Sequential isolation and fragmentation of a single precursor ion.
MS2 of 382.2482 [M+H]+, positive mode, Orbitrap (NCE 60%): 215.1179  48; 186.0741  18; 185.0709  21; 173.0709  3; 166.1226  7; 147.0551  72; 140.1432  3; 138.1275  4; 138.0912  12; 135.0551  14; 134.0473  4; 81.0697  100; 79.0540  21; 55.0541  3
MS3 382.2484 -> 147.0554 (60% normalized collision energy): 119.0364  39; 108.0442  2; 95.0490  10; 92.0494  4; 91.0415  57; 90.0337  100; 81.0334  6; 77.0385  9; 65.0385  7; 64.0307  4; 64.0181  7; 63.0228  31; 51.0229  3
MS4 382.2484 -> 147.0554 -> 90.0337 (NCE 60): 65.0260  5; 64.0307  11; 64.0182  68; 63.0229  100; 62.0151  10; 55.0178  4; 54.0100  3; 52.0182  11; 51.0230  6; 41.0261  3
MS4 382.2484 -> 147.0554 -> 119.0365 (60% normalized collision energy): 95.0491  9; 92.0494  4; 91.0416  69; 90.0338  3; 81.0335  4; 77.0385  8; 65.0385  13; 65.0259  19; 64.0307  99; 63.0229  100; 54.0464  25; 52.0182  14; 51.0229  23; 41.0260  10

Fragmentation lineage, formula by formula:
C23H32N3O2+ -(C15H25NO)-> C8H7N2O+ -(C2H3NO)-> C6H4N+
C23H32N3O2+ -(C15H25NO)-> C8H7N2O+ -(CH2N)-> C7H5NO+
Formula	C23H31N3O2
Smiles	CC1(C2CC2)CCN(C(=O)C(=O)Nc2ccc(N3CC4CCC3C4)cc2)CC1
